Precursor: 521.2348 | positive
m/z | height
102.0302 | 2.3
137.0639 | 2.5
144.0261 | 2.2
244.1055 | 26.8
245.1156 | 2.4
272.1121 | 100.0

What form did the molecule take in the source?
[2M+Na]+
Formula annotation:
C11H15N5O2
Parent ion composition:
C22H30N10NaO4+
For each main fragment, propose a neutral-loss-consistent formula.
272.1121 C11H15N5NaO2+
Which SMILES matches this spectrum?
CCOCC(O)Cn1nnnc1-c1ccccn1
Which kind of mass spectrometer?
Bruker timsTOF Pro 2
CE:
stepped 20/40/60 eV
Collision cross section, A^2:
224.5
